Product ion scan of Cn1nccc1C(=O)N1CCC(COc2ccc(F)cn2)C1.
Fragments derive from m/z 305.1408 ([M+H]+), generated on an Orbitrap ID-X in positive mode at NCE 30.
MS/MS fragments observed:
67.0540:6 109.0394:100 110.0598:19 114.0348:4 138.0660:5 179.0978:3 192.1130:40 223.0877:19 305.1406:4
